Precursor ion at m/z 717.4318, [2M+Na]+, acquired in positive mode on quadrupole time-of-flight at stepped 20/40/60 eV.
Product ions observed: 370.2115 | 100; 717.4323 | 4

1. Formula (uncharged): C19H29N3O3
